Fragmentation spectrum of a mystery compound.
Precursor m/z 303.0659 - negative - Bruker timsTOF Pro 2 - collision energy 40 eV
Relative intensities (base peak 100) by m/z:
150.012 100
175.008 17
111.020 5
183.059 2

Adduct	[M-H]-
Formula	C14H13ClN4O2
Groups	amide, benzene ring, indole, aryl chloride
Name	3-chloro-N-[1-(3-methyl-1,2,4-oxadiazol-5-yl)ethyl]-1H-indole-2-carboxamide
Smiles	Cc1noc(C(C)NC(=O)c2[nH]c3ccccc3c2Cl)n1
